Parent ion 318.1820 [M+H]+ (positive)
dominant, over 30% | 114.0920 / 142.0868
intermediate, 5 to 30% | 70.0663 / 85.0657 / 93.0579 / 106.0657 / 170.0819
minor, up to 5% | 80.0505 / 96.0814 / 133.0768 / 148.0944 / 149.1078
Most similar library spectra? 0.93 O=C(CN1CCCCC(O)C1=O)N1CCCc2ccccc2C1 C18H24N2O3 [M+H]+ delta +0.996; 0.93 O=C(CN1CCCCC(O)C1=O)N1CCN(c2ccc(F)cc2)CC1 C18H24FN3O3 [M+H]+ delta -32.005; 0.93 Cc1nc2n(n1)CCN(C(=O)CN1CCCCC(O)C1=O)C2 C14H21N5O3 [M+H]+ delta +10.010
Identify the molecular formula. C17H23N3O3
Fragment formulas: 142.0868 C7H12NO2+, 114.0920 C6H12NO+, 85.0657 C5H9O+
Q: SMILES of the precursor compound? O=C1C(O)CCCCN1CC(=O)N(Cc1ccncc1)C1CC1
MS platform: Bruker timsTOF Pro 2
Energy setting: 40 eV
CCS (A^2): 174.5
